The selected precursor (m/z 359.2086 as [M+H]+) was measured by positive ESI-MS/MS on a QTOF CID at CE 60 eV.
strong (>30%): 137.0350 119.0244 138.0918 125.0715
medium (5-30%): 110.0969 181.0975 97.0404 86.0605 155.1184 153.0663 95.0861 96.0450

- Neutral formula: C19H26N4O3
- Structure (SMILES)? O=C(Nc1ccc(OC2CCCC2)nc1)N1CCC(N2CCCC2=O)C1
